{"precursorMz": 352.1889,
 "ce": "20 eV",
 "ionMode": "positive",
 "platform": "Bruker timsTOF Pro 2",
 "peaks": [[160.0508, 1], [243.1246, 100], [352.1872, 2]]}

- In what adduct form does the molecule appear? [M+H]+
- Exact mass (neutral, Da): 351.1808
- What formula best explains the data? C18H21N7O
- Identify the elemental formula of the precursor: C18H22N7O+
- Assigned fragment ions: 243.1246 C13H15N4O+
- What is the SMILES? Cn1cnc2cc(C(=O)N3CCCC3Cn3cc(C4CC4)nn3)cnc21
